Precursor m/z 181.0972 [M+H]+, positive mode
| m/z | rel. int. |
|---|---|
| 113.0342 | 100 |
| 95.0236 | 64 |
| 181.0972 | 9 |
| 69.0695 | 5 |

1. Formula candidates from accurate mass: C9H12N2O2 (+0.3 ppm)
2. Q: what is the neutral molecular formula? C9H12N2O2
3. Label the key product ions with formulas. 113.0342 C4H5N2O2+, 95.0236 C4H3N2O+, 69.0695 C5H9+
4. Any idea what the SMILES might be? O=C(O)c1ccnn1C1CCCC1
5. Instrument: Orbitrap ID-X
6. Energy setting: 15% (normalized)
